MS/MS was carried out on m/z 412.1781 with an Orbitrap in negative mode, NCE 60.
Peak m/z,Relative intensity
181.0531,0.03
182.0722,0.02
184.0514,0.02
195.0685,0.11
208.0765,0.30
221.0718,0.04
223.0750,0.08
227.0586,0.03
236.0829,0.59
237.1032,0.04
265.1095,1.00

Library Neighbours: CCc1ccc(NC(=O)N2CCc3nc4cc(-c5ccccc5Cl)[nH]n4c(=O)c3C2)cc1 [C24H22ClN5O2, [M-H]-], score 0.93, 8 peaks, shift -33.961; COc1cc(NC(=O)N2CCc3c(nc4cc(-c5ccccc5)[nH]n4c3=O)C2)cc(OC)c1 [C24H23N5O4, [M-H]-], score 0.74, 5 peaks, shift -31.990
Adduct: [M-H]-
Candidate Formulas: C24H23N5O2 (+0.5 ppm), C19H26F3N5S (-1.8 ppm), C13H26ClF2N9O2 (-3.0 ppm), C21H29F2NO3S (+4.2 ppm), C13H25F2N7O6 (+4.7 ppm); 49 CHNOPSFCl formulas within 5 ppm
Formula: C24H23N5O2
Fragments: 265.1095 C15H13N4O-; 237.1032 C15H13N2O-; 236.0829 C14H10N3O-; 223.0750 C13H9N3O-; 221.0718 C14H9N2O-
Groups: urea, benzene ring, pyrazole, pyrimidine
Smiles: CCc1cccc(NC(=O)N2CCc3nc4cc(-c5ccccc5)[nH]n4c(=O)c3C2)c1
